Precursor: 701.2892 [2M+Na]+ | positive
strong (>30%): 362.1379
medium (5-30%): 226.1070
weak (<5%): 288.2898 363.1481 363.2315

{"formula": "C18H18FN5O", "rdbe": "12", "smiles": "Cc1cc(C)nc(-n2nc(C)cc2NC(=O)Cc2cccc(F)c2)n1", "instrument": "Bruker timsTOF Pro 2", "collision_energy": "60 eV", "ccs": "267.1"}
